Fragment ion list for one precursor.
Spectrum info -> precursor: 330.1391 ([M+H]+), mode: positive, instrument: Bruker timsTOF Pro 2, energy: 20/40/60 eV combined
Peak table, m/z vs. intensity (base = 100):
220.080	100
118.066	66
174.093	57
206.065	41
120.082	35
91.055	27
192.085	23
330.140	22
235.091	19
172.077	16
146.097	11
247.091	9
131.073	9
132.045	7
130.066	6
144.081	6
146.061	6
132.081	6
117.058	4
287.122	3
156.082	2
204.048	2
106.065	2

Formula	C16H19N5OS
Smiles	C(SC1CCN(c2ccc(C)cc2)C1=O)c1nnnn1C1CC1
